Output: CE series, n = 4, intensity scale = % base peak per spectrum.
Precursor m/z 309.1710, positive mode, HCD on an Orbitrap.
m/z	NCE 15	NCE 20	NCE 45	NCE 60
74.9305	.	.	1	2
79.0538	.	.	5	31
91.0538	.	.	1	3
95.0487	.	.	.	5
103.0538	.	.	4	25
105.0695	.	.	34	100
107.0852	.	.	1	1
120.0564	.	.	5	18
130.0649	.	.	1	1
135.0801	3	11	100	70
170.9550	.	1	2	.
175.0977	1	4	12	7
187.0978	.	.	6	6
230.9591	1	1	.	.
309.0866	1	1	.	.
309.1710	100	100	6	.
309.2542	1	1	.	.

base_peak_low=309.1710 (C18H21N4O+); base_peak_high=105.0695 (C8H9+)
adduct	[M+H]+
formula	C18H20N4O
smiles	c1cnc(NCCc2cccc(OC)c2)c2cc(C3CC3)nn12
